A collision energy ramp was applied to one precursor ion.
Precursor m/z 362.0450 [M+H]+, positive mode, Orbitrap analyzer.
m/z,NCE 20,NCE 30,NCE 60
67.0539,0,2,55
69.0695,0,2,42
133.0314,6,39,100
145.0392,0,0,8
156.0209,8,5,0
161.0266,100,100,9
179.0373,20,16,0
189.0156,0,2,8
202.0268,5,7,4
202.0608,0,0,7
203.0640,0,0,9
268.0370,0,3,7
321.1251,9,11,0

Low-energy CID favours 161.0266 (C6H9O3S+), whereas high-energy CID favours 133.0314 (C5H9O2S+).
Annotate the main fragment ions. 161.0266 C6H9O3S+; 133.0314 C5H9O2S+; 69.0695 C5H9+; 67.0539 C5H7+
Formula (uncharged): C14H16ClNO6S
What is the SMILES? O=C(O)COc1ccc(NC(=O)CC2CCS(=O)(=O)C2)cc1Cl
